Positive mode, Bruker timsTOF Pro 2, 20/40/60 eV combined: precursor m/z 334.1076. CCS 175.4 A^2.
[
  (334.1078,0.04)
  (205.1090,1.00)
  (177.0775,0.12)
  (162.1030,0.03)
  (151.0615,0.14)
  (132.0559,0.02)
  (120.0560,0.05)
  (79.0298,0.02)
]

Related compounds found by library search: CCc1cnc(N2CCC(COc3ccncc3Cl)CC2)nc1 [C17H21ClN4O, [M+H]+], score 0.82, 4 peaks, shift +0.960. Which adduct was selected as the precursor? [M+H]+. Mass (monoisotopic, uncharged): 333.0993. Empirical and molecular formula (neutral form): C15H16ClN5O2. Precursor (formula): C15H17ClN5O2+. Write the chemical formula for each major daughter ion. 205.1090 C10H13N4O+; 177.0775 C8H9N4O+; 162.1030 C9H12N3+; 151.0615 C6H7N4O+; 120.0560 C6H6N3+. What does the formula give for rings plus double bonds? 10. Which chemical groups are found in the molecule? amide, pyridine, piperidine, aryl chloride. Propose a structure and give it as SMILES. NC(=O)c1ccc(N2CCCC(Oc3ccc(Cl)cn3)C2)nn1. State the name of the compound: 6-{3-[(5-chloropyridin-2-yl)oxy]piperidin-1-yl}pyridazine-3-carboxamide.
